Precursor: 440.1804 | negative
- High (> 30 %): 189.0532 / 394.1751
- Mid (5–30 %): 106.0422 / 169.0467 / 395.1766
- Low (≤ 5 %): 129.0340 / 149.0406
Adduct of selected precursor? [M+HCOO]-
Suggest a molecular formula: C20H24F3N3O2
Assigned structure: CC(C)n1ncc2c1C(NC(=O)Cc1cccc(OCC(F)(F)F)c1)CCC2
Compound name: N-[1-(propan-2-yl)-4,5,6,7-tetrahydro-1H-indazol-7-yl]-2-[3-(2,2,2-trifluoroethoxy)phenyl]acetamide
Instrument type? Bruker timsTOF Pro 2
Which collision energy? 20/40/60 eV combined
Collision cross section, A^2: 197.1
